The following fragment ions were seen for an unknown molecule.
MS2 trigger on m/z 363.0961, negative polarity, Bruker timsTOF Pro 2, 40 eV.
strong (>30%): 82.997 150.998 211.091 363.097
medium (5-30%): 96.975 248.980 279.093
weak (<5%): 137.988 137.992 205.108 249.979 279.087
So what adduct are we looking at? [M-H]-. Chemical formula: C16H20N4O2S2. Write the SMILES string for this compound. CCN1CCN(C(=O)Cc2csc(NC(=O)c3cccs3)n2)CC1.
